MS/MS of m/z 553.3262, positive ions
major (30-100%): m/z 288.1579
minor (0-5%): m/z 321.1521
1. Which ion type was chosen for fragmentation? [2M+Na]+
2. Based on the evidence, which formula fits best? C15H23NO3
3. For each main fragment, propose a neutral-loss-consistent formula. 288.1579 C15H23NNaO3+
4. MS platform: Bruker timsTOF Pro 2
5. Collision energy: 20 eV
6. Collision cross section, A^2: 233.2
